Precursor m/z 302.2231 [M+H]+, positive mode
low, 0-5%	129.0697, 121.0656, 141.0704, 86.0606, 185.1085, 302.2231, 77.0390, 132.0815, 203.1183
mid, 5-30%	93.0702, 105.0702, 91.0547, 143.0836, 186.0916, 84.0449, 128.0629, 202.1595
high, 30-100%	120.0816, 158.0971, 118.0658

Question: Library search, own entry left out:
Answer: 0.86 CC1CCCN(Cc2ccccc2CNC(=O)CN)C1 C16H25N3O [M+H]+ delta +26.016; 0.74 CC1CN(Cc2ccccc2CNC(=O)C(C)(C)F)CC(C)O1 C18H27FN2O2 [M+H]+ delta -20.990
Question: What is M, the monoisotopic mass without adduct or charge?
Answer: 301.2154
Question: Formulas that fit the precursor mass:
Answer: C18H27N3O (+1.4 ppm), C17H32ClNO (-4.7 ppm), C13H27F4N3 (+5.7 ppm); 8 CHNOPSFCl formulas within 10 ppm
Question: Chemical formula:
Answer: C18H27N3O
Question: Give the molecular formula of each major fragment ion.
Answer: 186.0916 C12H12NO+, 158.0971 C11H12N+, 120.0816 C8H10N+, 118.0658 C8H8N+, 105.0702 C8H9+, 93.0702 C7H9+, 91.0547 C7H7+, 84.0449 C4H6NO+
Question: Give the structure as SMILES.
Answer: CC1CCCCN1Cc1ccccc1CNC(=O)C1(N)CC1
Question: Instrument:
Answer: Bruker timsTOF Pro 2
Question: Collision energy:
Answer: 40 eV
Question: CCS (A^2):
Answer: 170.7
